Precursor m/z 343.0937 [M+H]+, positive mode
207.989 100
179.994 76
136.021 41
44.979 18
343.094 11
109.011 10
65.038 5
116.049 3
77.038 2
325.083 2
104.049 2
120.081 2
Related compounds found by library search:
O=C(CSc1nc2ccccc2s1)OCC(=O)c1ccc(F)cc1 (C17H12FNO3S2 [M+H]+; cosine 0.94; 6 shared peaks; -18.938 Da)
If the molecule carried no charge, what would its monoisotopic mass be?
342.0861
Molecular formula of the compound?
C18H18N2OS2
Best-matching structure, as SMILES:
CCc1cccc(C)c1NC(=O)CSc1nc2ccccc2s1
Name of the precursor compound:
2-(1,3-benzothiazol-2-ylsulfanyl)-N-(2-ethyl-6-methylphenyl)acetamide
Instrument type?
Orbitrap ID-X, MSn scans merged into one pseudo-MS2
Collision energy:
NCE 20/30/40/60 merged
